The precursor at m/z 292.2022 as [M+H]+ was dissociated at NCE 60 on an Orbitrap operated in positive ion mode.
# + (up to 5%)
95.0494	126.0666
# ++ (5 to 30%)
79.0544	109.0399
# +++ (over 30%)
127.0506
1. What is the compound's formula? C16H25N3O2
2. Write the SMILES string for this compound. C(O)C1C=CC(NC(=O)c2cc(C)nn2C(CC)CC)C1
